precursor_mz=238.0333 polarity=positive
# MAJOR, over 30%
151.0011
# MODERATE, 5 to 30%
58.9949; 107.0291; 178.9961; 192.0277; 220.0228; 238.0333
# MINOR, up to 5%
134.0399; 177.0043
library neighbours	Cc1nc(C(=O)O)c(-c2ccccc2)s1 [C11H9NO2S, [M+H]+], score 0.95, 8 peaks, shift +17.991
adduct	[M+H]+
formula	C11H8FNO2S
fragments	220.0228 C11H7FNOS+; 192.0277 C10H7FNS+
neutral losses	H2O (water) to 220.0228, CH2O2 (formic acid (or H2O + CO)) to 192.0277
groups	carboxylic acid; benzene ring; thiazole; aryl fluoride
smiles	Cc1nc(C(=O)O)c(-c2ccc(F)cc2)s1
instrument	Orbitrap ID-X
collision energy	NCE 45
